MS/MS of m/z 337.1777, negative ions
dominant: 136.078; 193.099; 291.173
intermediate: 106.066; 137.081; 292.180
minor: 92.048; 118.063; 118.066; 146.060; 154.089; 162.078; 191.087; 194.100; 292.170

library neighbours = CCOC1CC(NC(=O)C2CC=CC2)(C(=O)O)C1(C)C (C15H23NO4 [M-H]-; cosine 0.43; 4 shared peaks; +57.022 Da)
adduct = [M+HCOO]-
formula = C16H24N2O3
fragments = 291.173 C16H23N2O3-, 193.099 C10H13N2O2-, 136.078 C8H10NO-
rdbe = 6
smiles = c1cc(CCO)ccc1NC(=O)CNC(=O)CCC(C)C
instrument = Bruker timsTOF Pro 2
collision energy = 20/40/60 eV combined
ccs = 189.0
